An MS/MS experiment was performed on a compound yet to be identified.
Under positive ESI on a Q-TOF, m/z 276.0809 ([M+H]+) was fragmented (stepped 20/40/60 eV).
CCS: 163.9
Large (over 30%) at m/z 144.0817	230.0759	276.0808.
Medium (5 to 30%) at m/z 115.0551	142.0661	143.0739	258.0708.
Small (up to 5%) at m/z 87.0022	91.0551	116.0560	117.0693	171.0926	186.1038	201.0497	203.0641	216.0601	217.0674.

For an [M+H]+ ion, the uncharged species has mass 276.0809 - 1.0073 = 275.0736 Da.
34 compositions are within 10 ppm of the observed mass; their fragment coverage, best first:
C13H13N3O2S +2.8 ppm, 98%
C6H16ClFN5O2P +8.0 ppm, 96%
C15H14ClNO2 +8.4 ppm, 95%
C13H13N3O2S or C6H16ClFN5O2P? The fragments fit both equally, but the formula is C13H13N3O2S (+2.8 ppm, RDBE 9).
Explained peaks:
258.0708 C13H12N3OS+, loss of water (H2O)
230.0759 C12H12N3S+, loss of formic acid (or H2O + CO) (CH2O2)
117.0693 C9H9+, loss of C4H5N3O2S
115.0551 C9H7+, loss of C4H7N3O2S
Fragment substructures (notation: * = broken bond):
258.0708 *C(=O)CSc1nc(-c2ccc3c(c2)CCC3)n[nH]1
230.0759 *CSc1nc(-c2ccc3c(c2)CCC3)n[nH]1
117.0693 *c1ccc2c(c1)CCC2
115.0551 *c1ccc2c(c1)CCC2
Output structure n1[nH]c(SCC(=O)O)nc1-c1ccc2c(c1)CCC2, formula C13H13N3O2S.
